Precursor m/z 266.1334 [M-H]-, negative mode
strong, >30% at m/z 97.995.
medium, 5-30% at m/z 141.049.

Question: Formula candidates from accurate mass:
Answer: C13H21N3OS (+0.5 ppm), C11H26NO2PS (-5.7 ppm), C12H26ClNOS (-6.3 ppm), C9H21N3O6 (-8.8 ppm); 13 CHNOPSFCl formulas within 10 ppm
Question: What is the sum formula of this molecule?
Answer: C13H21N3OS
Question: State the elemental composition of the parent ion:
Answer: C13H20N3OS-
Question: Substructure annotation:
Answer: urea, thiazole
Question: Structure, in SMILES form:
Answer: CC(C)c1cnc(NC(=O)NC2(C)CCCC2)s1
Question: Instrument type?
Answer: Bruker timsTOF Pro 2
Question: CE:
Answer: 40 eV
Question: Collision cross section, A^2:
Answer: 171.9
